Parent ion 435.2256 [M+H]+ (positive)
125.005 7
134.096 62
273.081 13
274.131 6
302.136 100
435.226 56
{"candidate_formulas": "C16H31ClF4N6O (-0.2 ppm), C22H26N8O2 (+1.0 ppm), C20H39N2O2PS2 (-1.7 ppm), C12H33ClFN10O2P (-3.4 ppm), C18H31F5N2O4 (-4.8 ppm); 62 CHNOPSFCl formulas within 5 ppm", "formula": "C22H26N8O2", "fragments": "302.136 C13H16N7O2+; 134.096 C9H12N+", "smiles": "Cc1ccc(N2CC(C(=O)N3CCN(c4ncnc5c4nnn5C)CC3)CC2=O)cc1C", "instrument": "Orbitrap ID-X", "collision_energy": "NCE 20"}
